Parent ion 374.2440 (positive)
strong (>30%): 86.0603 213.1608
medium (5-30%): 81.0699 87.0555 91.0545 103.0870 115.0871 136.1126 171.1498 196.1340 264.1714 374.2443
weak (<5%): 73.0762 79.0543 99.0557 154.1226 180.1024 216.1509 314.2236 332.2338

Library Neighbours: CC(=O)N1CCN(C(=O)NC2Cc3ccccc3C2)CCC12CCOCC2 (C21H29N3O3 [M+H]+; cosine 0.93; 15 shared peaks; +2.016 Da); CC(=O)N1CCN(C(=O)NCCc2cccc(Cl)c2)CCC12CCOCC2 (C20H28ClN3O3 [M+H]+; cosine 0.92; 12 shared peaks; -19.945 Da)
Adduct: [M+H]+
Candidate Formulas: C21H31N3O3 (+0.5 ppm), C16H29F2N7O (-9.2 ppm), C18H32F5NO (-9.9 ppm); 28 CHNOPSFCl formulas within 10 ppm
Formula: C21H31N3O3
Precursor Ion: C21H32N3O3+
Smiles: CC(=O)N1CCN(C(=O)NCCCc2ccccc2)CCC12CCOCC2
Instrument: Bruker timsTOF Pro 2
Collision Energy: 20/40/60 eV combined
Ccs: 184.2
